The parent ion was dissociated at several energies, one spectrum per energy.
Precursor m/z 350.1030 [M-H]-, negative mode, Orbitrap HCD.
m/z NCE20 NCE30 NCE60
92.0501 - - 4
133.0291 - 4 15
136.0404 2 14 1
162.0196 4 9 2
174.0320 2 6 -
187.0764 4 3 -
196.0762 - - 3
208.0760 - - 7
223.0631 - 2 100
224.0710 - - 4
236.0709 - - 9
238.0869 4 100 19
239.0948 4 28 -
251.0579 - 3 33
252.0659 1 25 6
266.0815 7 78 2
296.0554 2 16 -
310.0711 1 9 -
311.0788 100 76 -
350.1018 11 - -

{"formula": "C20H17NO5", "smiles": "C#CCOc1ccc(C=CC(=O)Nc2ccccc2C(=O)O)cc1OC"}
